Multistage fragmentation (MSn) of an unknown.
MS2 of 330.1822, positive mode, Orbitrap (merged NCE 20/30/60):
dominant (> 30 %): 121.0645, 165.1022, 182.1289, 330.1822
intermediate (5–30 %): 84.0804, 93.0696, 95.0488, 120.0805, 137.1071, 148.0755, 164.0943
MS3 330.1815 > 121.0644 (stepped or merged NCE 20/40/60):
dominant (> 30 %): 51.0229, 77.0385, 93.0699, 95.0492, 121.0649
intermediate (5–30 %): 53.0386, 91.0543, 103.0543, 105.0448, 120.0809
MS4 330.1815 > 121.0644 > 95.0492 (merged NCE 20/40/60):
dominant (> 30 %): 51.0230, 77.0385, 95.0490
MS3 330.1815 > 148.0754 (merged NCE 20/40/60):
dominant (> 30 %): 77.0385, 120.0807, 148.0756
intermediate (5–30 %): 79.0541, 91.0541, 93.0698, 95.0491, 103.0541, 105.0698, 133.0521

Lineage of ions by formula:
C18H24N3O3+ -(C10H15N3O2)-> C8H9O+ -(C2H2)-> C6H7O+
C18H24N3O3+ -(C9H14N2O2)-> C9H10NO+
Which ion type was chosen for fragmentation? [M+H]+. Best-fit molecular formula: C18H23N3O3. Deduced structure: Cc1c(C2CCN(C(=O)C(C)Oc3ccccc3)CC2)noc1N. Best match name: 1-[4-(5-AMINO-4-METHYL-1,2-OXAZOL-3-YL)PIPERIDIN-1-YL]-2-PHENOXYPROPAN-1-ONE.
